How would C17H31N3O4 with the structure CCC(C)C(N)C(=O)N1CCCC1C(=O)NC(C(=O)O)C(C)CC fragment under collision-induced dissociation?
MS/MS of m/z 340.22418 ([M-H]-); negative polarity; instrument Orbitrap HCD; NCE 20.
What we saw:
strong (>30%): 340.22253
medium (5-30%): 130.08668
weak (<5%): 183.14958 296.23352 227.13915
